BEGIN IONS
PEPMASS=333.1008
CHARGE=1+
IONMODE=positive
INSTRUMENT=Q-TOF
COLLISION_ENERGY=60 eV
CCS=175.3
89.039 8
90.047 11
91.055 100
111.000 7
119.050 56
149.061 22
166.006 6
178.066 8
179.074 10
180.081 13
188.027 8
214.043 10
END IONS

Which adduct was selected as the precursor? [M+H]+
Which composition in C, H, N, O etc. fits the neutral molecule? C17H17ClN2O3
Give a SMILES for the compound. CNC(=O)c1cc(Cl)ccc1NCc1cccc(C(=O)OC)c1
